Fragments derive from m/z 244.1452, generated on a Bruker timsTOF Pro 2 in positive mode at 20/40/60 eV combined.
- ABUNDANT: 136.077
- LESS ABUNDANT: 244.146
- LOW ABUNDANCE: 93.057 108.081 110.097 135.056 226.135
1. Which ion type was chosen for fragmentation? [M+H]+
2. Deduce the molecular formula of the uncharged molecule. C14H17N3O
3. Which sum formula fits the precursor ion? C14H18N3O+
4. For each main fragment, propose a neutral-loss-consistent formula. 136.077 C8H10NO+
5. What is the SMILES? Cc1cccc(NC(=O)c2cc(C)n(C)c2C)n1
